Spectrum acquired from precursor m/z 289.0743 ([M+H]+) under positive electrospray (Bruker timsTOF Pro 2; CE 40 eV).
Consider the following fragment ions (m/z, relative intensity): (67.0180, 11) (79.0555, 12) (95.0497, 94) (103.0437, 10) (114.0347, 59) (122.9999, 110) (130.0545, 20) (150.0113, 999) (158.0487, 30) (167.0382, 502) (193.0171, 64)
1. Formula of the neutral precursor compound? C15H13ClN2O2
2. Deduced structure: N#Cc1cc(Cl)ccc1CN1C(=O)CC2(CCC2)C1=O
